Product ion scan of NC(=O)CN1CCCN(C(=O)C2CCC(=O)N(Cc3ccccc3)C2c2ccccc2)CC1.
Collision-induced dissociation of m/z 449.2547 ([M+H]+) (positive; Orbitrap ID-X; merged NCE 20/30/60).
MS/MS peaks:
70.0648 (60, C4H8N+), 83.0600 (39, C4H7N2+), 85.0756 (50, C4H9N2+), 91.0539 (999, C7H7+), 111.0914 (41, C6H11N2+), 113.0706 (101, C5H9N2O+), 113.1070 (69, C6H13N2+), 127.0498 (85, C5H7N2O2+), 139.0861 (40, C7H11N2O+), 156.0765 (122, C6H10N3O2+), 156.1130 (173, C7H14N3O+), 158.1286 (170, C7H16N3O+), 184.1081 (83, C8H14N3O2+), 196.1120 (529, C14H14N+), 254.1502 (213, C12H20N3O3+), 449.2544 (82, C26H33N4O3+)
